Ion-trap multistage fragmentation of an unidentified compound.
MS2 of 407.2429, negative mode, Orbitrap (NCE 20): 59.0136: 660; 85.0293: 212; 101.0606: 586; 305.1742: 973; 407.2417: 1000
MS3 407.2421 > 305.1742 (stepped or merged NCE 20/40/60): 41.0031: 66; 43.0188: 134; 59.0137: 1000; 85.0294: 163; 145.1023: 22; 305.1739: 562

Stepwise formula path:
C23H35O6- -(C5H10O2)-> C18H25O4-
1. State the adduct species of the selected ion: [M-H]-
2. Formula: C23H36O6
3. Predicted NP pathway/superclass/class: Polyketides / Cyclic polyketides
4. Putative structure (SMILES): CCC(C)C(=O)OC1CCC=C2C=CC(C)C(CCC(O)CC(O)CC(=O)O)C21
5. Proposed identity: Mevinic acid
6. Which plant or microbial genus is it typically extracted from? Penicillium
